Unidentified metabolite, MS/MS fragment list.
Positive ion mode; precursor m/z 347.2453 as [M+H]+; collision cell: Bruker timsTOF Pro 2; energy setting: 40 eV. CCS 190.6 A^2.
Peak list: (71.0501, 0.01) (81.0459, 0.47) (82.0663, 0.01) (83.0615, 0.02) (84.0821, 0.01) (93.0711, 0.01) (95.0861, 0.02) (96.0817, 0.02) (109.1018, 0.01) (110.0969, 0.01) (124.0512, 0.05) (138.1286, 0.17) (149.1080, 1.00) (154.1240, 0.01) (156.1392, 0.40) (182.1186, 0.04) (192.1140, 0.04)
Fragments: 192.1140 C10H14N3O+; 182.1186 C10H16NO2+; 156.1392 C9H18NO+; 149.1080 C9H13N2+; 138.1286 C9H16N+; 124.0512 C5H6N3O+; 81.0459 C4H5N2+
Formula: C19H30N4O2
Rdbe: 7
Smiles: O=C(NCc1ccn(C2CCCC2)n1)N1CCC(C2CCCO2)CC1
